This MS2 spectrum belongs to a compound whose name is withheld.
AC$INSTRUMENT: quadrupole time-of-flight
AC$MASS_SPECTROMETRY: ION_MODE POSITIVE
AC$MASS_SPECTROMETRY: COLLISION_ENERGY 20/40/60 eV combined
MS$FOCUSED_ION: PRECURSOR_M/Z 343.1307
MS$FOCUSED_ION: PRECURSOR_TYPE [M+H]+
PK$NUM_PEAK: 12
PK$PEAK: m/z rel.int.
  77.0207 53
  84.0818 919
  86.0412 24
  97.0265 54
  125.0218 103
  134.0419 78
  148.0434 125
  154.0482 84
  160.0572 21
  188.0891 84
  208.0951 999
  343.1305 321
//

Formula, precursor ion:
C13H22F3N2O3S+
Which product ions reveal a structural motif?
84.0818 = tetrahydropyridinium (piperidine type)
Proposed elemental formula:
C13H21F3N2O3S
What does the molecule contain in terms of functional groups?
amide; sulfonamide; piperidine; pyrrolidine; trifluoromethyl
Identify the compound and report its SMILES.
O=C(CCC(F)(F)F)N1CCC(S(=O)(=O)N2CCCC2)CC1
Compound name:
4,4,4-trifluoro-1-[4-(pyrrolidine-1-sulfonyl)piperidin-1-yl]butan-1-one
